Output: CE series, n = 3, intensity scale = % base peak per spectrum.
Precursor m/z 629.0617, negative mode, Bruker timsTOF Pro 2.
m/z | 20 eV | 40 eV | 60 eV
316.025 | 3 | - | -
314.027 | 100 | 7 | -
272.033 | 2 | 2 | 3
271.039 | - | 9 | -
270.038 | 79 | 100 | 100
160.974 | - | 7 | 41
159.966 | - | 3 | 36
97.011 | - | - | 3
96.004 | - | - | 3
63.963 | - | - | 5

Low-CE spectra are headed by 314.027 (C11H12N3O4S2-); high-CE spectra are headed by 270.038 (C10H12N3O2S2-).
- State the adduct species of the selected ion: [2M-H]-
- Elemental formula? C11H13N3O4S2
- Top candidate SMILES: Cc1cc(S(=O)(=O)N(C)c2ccn(C)n2)sc1C(=O)O
